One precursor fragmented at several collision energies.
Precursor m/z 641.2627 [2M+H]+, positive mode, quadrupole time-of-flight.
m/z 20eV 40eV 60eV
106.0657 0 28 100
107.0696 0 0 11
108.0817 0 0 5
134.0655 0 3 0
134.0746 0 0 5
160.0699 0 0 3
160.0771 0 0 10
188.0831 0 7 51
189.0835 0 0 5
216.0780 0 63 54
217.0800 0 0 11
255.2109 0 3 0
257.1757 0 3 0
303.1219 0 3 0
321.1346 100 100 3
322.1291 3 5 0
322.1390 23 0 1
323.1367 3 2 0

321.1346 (C18H17N4O2+) rules the low-energy spectrum, and 106.0657 (C7H8N+) rules the high-energy one.
{"fragments": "321.1346 C18H17N4O2+, 216.0780 C11H10N3O2+, 188.0831 C10H10N3O+, 106.0657 C7H8N+", "formula": "C18H16N4O2", "smiles": "O=C(Nc1ccc2c[nH]nc2c1)C1CC(=O)N(c2ccccc2)C1"}
